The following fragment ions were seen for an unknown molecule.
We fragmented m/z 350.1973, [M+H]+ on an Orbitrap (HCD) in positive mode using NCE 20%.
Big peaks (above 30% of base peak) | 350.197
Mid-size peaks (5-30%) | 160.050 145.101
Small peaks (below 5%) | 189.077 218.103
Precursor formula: C20H24N5O+. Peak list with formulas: 218.103 C10H12N5O+, 189.077 C9H9N4O+, 160.050 C8H6N3O+, 145.101 C11H13+. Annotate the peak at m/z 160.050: C8H6N3O+. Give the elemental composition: C20H23N5O. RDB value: 12. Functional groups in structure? amide, benzene ring, pyrrolidine, pyrimidine. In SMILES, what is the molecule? Cc1cc(C)n2nc(CC(=O)N3CCCC3c3ccccc3C)nc2n1.
